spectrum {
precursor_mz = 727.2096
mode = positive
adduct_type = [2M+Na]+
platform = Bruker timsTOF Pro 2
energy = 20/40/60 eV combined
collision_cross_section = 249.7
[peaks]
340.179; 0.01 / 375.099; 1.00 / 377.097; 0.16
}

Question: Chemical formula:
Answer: C16H18ClFN4O2
Question: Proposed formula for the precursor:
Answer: C32H36Cl2F2N8NaO4+
